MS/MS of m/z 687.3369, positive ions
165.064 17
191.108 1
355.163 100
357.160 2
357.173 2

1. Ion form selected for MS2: [2M+Na]+
2. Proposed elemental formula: C18H24N2O4
3. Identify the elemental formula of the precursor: C36H48N4NaO8+
4. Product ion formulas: 355.163 C18H24N2NaO4+; 165.064 C6H10N2NaO2+
5. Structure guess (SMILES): COc1ccc(C2(NC(=O)CNC(=O)C3CC3)CCOCC2)cc1
6. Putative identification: 2-(cyclopropylformamido)-N-[4-(4-methoxyphenyl)oxan-4-yl]acetamide
7. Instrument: Bruker timsTOF Pro 2
8. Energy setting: 20/40/60 eV combined
9. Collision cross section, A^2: 255.3
